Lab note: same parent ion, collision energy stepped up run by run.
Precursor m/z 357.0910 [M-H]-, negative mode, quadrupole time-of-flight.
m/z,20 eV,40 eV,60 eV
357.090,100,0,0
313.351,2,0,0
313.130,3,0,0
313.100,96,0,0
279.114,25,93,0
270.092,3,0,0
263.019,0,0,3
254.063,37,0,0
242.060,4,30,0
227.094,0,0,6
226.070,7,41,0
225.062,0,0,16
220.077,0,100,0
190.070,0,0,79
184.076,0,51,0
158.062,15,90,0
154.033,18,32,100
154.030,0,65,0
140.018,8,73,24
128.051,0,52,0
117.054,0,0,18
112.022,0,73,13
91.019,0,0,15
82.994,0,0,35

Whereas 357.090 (C18H17N2O4S-) is the most intense fragment under gentle conditions, 154.033 (C7H8NOS-) prevails under harsh ones.
Formula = C18H18N2O4S
Smiles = O=C(c1ccc(CNC(C)=O)s1)N1Cc2ccccc2CC1C(=O)O
Name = 2-[5-(acetamidomethyl)thiophene-2-carbonyl]-1,2,3,4-tetrahydroisoquinoline-3-carboxylic acid
